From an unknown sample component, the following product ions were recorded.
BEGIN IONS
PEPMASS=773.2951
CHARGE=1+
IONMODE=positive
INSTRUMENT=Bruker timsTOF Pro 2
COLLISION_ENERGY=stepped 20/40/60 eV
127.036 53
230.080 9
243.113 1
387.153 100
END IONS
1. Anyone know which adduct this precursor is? [2M+H]+
2. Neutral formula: C21H20F2N2O3
3. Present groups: amide; imide; benzene ring; aryl fluoride
4. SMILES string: CCCCN1C(=O)c2ccc(C(=O)N(C)Cc3ccc(F)cc3F)cc2C1=O
